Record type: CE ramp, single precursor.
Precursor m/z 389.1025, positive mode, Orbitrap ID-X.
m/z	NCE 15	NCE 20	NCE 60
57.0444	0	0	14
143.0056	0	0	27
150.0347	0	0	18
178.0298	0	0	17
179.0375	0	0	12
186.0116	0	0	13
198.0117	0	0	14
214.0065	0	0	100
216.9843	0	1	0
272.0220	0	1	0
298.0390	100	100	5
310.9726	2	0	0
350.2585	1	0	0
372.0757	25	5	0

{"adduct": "[M+NH4]+", "formula": "C15H15ClFN3O5", "smiles": "CCOC(=O)C(C)Oc1cc(-n2c(=O)cnn(C)c2=O)c(F)cc1Cl"}
